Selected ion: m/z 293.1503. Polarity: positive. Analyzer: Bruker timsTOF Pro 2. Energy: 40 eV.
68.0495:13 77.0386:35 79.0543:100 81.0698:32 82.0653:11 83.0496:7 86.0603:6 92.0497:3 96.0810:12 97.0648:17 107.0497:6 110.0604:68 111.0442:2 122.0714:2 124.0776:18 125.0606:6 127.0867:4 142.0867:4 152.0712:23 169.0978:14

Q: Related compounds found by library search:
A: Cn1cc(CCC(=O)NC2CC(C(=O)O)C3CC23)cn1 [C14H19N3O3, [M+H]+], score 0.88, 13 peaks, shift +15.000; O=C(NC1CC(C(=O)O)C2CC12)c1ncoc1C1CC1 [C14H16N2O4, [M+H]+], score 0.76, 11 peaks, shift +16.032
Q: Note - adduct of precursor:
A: [M+H]+
Q: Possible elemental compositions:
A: C8H20N8O2S (+0.1 ppm), C15H20N2O4 (+2.5 ppm), C13H25O5P (-3.2 ppm), C16H21FN2S (+7.1 ppm), C6H19F3N8S (+8.5 ppm); 24 CHNOPSFCl formulas within 10 ppm
Q: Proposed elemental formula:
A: C15H20N2O4
Q: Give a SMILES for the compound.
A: Cc1noc(C)c1CCC(=O)NC1CC(C(=O)O)C2CC12
